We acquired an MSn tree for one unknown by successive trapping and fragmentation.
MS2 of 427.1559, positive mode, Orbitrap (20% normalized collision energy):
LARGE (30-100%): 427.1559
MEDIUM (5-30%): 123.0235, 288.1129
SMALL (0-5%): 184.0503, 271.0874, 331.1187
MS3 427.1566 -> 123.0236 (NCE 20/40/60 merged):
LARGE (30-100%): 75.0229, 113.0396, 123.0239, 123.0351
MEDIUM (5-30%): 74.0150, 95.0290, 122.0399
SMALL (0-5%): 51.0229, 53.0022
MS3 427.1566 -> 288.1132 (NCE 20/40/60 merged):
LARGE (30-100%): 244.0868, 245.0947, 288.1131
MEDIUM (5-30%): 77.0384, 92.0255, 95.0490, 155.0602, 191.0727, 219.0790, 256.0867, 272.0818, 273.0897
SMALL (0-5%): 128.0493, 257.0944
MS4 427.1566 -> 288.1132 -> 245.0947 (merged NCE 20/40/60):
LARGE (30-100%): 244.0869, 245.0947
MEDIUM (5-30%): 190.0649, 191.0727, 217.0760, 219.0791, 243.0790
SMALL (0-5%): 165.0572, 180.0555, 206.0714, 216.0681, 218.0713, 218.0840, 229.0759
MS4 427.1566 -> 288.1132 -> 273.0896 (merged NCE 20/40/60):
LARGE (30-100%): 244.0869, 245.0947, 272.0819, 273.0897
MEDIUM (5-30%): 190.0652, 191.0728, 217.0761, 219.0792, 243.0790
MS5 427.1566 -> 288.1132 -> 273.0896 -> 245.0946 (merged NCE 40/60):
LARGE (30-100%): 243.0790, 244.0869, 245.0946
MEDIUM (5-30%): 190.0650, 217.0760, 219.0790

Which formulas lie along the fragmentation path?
C25H20FN4O2+ -(C18H16N4O)-> C7H4FO+
C25H20FN4O2+ -(C7H6FNO)-> C18H14N3O+ -(C2H3O)-> C16H11N3+
C25H20FN4O2+ -(C7H6FNO)-> C18H14N3O+ -(CH3)-> C17H11N3O+ -(CO)-> C16H11N3+
{"adduct": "[M+H]+", "formula": "C25H19FN4O2", "smiles": "COc1ccc(C2=NN(C(=O)c3ccccc3F)C(c3ccc4nccnc4c3)C2)cc1"}
